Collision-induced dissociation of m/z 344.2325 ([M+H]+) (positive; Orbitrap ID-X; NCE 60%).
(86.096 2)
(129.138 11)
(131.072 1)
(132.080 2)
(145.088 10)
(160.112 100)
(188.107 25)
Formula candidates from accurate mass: C17H33ClF3N (-0.4 ppm), C20H29N3O2 (-2.2 ppm), C15H32F3N3S (-4.9 ppm); 11 CHNOPSFCl formulas within 5 ppm
What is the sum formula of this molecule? C20H29N3O2
Class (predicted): Carboxylic acids and derivatives / Amino acids, peptides, and analogues
Elucidated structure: CCCN1CCN(C(=O)CN2C(=O)C(C)(C)c3cc(C)ccc32)CC1
Known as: 3,3,5-TRIMETHYL-1-[2-OXO-2-(4-PROPYLPIPERAZIN-1-YL)ETHYL]-2,3-DIHYDRO-1H-INDOL-2-ONE
